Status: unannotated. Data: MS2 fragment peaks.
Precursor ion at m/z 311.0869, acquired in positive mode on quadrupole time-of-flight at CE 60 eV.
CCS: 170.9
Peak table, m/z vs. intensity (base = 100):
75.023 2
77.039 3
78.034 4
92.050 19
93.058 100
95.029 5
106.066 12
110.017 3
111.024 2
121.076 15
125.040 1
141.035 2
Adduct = [M+H]+
Neutral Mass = 310.0787
Precursor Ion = C14H16FN2O3S+
Fragments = 121.076 C7H9N2+, 93.058 C6H7N+, 92.050 C6H6N+
Diagnostic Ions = 77.039 = phenyl
Formula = C14H15FN2O3S
Rdbe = 8
Groups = methoxy, sulfonamide, benzene ring, pyridine, aryl fluoride
Smiles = COc1ccc(S(=O)(=O)NCCc2cccnc2)cc1F
